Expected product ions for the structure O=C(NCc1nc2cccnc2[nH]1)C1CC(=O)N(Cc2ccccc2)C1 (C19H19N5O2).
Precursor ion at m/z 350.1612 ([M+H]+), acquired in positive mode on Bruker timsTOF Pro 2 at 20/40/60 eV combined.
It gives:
(65.0390, 2)
(78.0339, 2)
(91.0546, 92)
(103.0293, 2)
(105.0451, 6)
(132.0561, 62)
(149.0826, 18)
(222.1023, 3)
(231.0882, 17)
(350.1624, 100)
